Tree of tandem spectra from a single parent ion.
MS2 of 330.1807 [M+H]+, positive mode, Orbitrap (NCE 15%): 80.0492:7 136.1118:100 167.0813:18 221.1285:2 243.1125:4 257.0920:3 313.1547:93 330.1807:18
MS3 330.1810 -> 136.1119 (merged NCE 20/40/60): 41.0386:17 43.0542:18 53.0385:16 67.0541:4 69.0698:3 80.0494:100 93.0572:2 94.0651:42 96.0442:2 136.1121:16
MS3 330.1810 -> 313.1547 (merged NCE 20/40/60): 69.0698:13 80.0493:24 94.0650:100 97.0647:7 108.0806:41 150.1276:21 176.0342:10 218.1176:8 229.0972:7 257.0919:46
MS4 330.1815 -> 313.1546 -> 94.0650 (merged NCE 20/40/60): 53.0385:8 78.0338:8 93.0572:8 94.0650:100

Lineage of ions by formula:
C18H24N3O3+ -(C9H10N2O3)-> C9H14N+
C18H24N3O3+ -(H3N)-> C18H21N2O3+ -(C12H13NO3)-> C6H8N+
Which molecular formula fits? C18H23N3O3
Which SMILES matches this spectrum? COc1ccc(C(N)=O)cc1NC(=O)C(CC(C)C)n1cccc1
